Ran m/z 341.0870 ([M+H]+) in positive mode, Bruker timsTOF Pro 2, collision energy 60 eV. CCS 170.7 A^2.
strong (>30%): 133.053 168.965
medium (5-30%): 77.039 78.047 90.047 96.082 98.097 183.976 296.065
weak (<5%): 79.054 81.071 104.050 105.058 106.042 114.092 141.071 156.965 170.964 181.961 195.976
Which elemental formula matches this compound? C15H21BrN2O2. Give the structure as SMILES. COCC1CCN(C(C(N)=O)c2cccc(Br)c2)CC1. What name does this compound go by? 2-(3-bromophenyl)-2-[4-(methoxymethyl)piperidin-1-yl]acetamide.
